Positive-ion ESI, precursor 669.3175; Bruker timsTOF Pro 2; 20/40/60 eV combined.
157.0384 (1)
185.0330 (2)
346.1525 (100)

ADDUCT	[2M+Na]+
NEUTRAL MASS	323.1634
FORMULA	C19H21N3O2
FRAGMENTS	346.1525 C19H21N3NaO2+
RDBE	11
SMILES	c1cccc(C)c1C1CCN(C(=O)CNC(=O)c2ccccn2)C1
